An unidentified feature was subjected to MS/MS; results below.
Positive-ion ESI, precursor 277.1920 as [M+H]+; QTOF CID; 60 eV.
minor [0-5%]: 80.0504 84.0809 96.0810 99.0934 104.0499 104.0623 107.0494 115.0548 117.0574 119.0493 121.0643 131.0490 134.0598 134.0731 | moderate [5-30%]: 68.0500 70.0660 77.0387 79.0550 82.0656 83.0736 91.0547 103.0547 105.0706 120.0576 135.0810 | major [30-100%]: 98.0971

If [M+H]+ is correct, the neutral compound is 277.1920 - 1.0073 = 276.1847 Da.
Candidate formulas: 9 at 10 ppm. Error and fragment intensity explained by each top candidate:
C9H24N8S +0.9 ppm, 61%
C16H24N2O2 +3.4 ppm, 100%
C9H21FN8O +9.0 ppm, 67%
C11H22F2N6 -9.7 ppm, 65%
Since C16H24N2O2 explains more fragment intensity than any rival, it was chosen (+3.4 ppm, RDBE 6).
Given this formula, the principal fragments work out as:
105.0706 C8H9+, loss of C8H16N2O2
103.0547 C8H7+, loss of C8H18N2O2
98.0971 C6H12N+, loss of C10H13NO2
79.0550 C6H7+, loss of C10H18N2O2
77.0387 C6H5+, loss of C10H20N2O2; phenyl
Possible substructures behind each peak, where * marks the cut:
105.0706 *CCc1cccc(*)c1
103.0547 *CCc1cccc(*)c1
98.0971 *CN(CC)C1CC1
79.0550 *c1cccc(*)c1
Identified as C1CC1N(CC)CC(=O)NCCc1cccc(OC)c1 (molecular formula C16H24N2O2).
